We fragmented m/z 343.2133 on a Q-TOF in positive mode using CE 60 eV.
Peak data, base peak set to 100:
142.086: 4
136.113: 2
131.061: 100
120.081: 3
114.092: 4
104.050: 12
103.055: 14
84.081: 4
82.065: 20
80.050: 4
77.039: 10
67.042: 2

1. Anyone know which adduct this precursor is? [M+H]+
2. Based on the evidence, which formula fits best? C19H26N4O2
3. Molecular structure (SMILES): COC1CC(CN2CCCC2)N(C(=O)Cn2ncc3ccccc32)C1
4. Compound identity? 2-(1H-indazol-1-yl)-1-[(2S,4S)-4-methoxy-2-[(pyrrolidin-1-yl)methyl]pyrrolidin-1-yl]ethan-1-one
